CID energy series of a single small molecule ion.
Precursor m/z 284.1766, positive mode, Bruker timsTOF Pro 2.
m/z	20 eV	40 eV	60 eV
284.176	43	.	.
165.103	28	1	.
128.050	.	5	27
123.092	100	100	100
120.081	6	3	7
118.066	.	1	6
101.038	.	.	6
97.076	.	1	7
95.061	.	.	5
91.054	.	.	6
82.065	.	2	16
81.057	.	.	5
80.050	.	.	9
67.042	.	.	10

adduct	[M+H]+
fragments	165.103 C9H13N2O+, 128.050 C9H6N+, 123.092 C7H11N2+, 82.065 C5H8N+, 67.042 C4H5N+
formula	C17H21N3O
smiles	Cc1n[nH]c(C)c1C(C)CC(=O)N1CCc2ccccc21
